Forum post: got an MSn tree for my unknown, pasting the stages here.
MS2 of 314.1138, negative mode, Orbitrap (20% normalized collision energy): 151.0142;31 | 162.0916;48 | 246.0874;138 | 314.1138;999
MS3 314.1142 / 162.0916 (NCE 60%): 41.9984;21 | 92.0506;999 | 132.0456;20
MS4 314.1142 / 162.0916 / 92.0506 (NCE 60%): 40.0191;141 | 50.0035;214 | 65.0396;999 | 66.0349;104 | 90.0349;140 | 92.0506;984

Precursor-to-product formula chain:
C16H16N3O4-, minus C6H4N2O3 gives C10H12NO-, minus C4H6O gives C6H6N-
Adduct: [M-H]-
Formula: C16H17N3O4
Smiles: CCCC(=O)Nc1ccc(C(=O)NNC(=O)c2ccco2)cc1
Name: N-(4-{[2-(2-furoyl)hydrazino]carbonyl}phenyl)butanamide
